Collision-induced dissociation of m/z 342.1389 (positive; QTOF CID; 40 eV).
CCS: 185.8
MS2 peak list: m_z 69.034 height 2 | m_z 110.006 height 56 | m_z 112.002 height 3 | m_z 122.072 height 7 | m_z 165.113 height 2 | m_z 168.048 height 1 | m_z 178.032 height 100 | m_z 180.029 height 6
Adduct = [M+H]+
Formula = C17H19N5OS
Smiles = c1cnc(N2CCN(Cc3nc(-c4cccs4)oc3C)CC2)nc1
